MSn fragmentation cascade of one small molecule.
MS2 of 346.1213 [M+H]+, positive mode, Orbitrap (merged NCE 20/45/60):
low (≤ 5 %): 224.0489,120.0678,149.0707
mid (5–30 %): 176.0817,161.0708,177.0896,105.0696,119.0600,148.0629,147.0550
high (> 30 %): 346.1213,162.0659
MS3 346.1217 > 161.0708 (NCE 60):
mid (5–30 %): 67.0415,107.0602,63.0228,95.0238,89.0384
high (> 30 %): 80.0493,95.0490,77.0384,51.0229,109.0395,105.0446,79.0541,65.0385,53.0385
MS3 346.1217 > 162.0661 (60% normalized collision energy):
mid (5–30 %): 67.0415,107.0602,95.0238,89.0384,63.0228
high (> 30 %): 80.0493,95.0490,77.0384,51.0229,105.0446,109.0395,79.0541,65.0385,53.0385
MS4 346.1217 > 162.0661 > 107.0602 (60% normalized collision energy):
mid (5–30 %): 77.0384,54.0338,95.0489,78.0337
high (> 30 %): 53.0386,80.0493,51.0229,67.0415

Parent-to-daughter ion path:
C17H20N3O3S+ -(C8H11NO2S)-> C9H9N2O+
C17H20N3O3S+ -(C9H12O2S)-> C8H8N3O+ -(C2HNO)-> C6H7N2+
Question: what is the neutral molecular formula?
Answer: C17H19N3O3S
Question: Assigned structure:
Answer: Cc1cccc(CS(=O)(=O)NCc2ccc(-c3ccnn3C)o2)c1
